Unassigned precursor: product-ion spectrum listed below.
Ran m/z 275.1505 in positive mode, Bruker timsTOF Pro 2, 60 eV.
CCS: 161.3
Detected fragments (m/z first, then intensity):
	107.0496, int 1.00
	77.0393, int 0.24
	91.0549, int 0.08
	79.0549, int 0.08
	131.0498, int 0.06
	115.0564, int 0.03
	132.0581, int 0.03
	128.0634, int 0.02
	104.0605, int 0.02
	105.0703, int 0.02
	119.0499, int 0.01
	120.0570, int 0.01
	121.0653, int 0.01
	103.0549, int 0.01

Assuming [M+H]+, what neutral mass results? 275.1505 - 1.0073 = 274.1432 Da.
The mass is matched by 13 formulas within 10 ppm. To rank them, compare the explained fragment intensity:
C14H18N4O2 +0.9 ppm, 100%
C11H19FN4O3 -3.3 ppm, 94%
C12H23N2O3P -5.1 ppm, 93%
The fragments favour C14H18N4O2 (+0.9 ppm; RDBE 8).
Taking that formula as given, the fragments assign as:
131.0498 C9H7O+, loss of C5H12N4O
115.0564 C9H7+, loss of C5H12N4O2
107.0496 C7H7O+, loss of C7H12N4O; hydroxybenzyl
91.0549 C7H7+, loss of C7H12N4O2; benzyl/tropylium
79.0549 C6H7+, loss of C8H12N4O2
77.0393 C6H5+, loss of C8H14N4O2; phenyl
These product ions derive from CC(Cc1ccc(O)cc1)N(C)C(=O)Cn1ccnn1, molecular formula C14H18N4O2.
